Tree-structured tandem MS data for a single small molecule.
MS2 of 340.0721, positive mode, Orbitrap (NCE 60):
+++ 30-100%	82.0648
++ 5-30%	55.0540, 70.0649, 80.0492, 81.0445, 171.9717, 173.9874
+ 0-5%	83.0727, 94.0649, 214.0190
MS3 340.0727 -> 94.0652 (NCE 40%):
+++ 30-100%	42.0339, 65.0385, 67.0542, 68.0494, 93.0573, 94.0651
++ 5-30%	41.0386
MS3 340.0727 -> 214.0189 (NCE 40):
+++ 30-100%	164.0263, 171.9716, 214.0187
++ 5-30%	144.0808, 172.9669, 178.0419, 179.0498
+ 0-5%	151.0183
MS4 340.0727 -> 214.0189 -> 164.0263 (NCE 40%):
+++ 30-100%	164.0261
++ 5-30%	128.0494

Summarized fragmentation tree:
C14H16Cl2N5O+ -(C8H8Cl2N4O)-> C6H8N+
What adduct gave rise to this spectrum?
[M+H]+
State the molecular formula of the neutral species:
C14H15Cl2N5O
Proposed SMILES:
O=C(CN1CCC(n2ccnn2)C1)Nc1ccc(Cl)cc1Cl
